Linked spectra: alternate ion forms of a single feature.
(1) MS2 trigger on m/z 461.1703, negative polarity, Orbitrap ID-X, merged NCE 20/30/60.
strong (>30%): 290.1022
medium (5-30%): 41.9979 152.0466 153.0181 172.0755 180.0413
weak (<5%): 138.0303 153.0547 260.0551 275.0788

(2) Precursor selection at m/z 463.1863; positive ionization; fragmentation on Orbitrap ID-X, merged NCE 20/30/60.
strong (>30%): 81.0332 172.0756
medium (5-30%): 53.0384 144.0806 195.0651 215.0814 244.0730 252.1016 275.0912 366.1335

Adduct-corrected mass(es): 462.1776 from 461.1703 as [M-H]-; 462.1790 from 463.1863 as [M+H]+.
{"formula": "C26H26N2O6", "fragments": "from the [M+H]+ precursor, 275.0912 C15H15O5+, 215.0814 C12H11N2O2+, 195.0651 C10H11O4+, 172.0756 C11H10NO+, 81.0332 C5H5O+", "smiles": "COc1cc(C(=O)N(Cc2ccco2)Cc2cc3ccc(C)cc3[nH]c2=O)cc(OC)c1OC"}
